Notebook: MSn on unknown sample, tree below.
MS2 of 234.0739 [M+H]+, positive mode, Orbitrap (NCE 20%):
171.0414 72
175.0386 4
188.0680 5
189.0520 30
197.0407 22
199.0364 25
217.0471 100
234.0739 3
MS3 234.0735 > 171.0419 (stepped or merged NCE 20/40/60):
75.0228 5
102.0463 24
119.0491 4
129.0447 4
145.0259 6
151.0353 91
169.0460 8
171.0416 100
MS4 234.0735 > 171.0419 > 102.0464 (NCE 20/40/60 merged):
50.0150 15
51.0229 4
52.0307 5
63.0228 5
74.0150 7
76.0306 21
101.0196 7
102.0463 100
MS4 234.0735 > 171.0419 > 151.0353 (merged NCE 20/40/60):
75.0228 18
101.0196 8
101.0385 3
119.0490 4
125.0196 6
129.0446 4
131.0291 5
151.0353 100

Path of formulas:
C10H11F3NO2+ -(CH5NO2)-> C9H6F3+ -(CF3)-> C8H6+
C10H11F3NO2+ -(CH5NO2)-> C9H6F3+ -(FH)-> C9H5F2+
What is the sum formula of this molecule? C10H10F3NO2. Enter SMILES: CC(N)(C(=O)O)c1cccc(C(F)(F)F)c1. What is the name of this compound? 2-amino-2-[3-(trifluoromethyl)phenyl]propanoic acid.
